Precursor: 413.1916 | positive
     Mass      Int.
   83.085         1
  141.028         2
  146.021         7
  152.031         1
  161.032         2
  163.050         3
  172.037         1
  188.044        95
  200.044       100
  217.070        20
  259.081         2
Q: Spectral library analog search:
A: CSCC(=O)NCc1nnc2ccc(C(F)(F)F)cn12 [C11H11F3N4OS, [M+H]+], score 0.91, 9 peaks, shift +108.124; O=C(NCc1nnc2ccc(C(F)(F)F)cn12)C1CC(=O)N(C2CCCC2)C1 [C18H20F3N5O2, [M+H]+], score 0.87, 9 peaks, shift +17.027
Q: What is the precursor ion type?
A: [M+H]+
Q: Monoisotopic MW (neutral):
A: 412.1835
Q: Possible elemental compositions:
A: C18H23F3N6O2 (+2.1 ppm), C20H29FN2O4S (+2.7 ppm), C18H31F3N2OS2 (+3.2 ppm), C17H31Cl2FN4O2 (+8.5 ppm); 126 CHNOPSFCl formulas within 10 ppm
Q: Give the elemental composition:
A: C18H23F3N6O2
Q: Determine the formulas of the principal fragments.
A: 217.070 C8H8F3N4+, 200.044 C8H5F3N3+, 188.044 C7H5F3N3+
Q: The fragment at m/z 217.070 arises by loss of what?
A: C10H16N2O2
Q: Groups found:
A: amide, urea, pyridine, trifluoromethyl
Q: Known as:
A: 3-[(cyclohexylcarbamoyl)amino]-N-{[6-(trifluoromethyl)-[1,2,4]triazolo[4,3-a]pyridin-3-yl]methyl}propanamide
Q: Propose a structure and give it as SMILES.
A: c1cc2nnc(CNC(=O)CCNC(=O)NC3CCCCC3)n2cc1C(F)(F)F
Q: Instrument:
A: Bruker timsTOF Pro 2
Q: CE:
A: 60 eV
Q: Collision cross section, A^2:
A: 196.8
